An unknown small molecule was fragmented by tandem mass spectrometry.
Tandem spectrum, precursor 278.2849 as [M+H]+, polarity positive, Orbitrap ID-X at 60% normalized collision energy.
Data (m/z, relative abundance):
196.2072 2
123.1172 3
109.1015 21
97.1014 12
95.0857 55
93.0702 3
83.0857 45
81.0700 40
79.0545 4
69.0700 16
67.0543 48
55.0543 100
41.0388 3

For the [M+H]+ case the neutral comes to 278.2849 - 1.0073 = 277.2776 Da.
C19H35N (+2.4 ppm, RDBE 3) is the single formula within the 5 ppm limit.
Here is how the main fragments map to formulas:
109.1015 C8H13+, loss of C11H23N
97.1014 C7H13+, loss of C12H23N
95.0857 C7H11+, loss of C12H25N
83.0857 C6H11+, loss of C13H25N
81.0700 C6H9+, loss of C13H27N
79.0545 C6H7+, loss of C13H29N
69.0700 C5H9+, loss of C14H27N
67.0543 C5H7+, loss of C14H29N
55.0543 C4H7+, loss of C15H29N
Which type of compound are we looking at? Piperidines
This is Perhexiline (C19H35N): C1CCC(CC(C2CCCCC2)C2CCCCC2)NC1
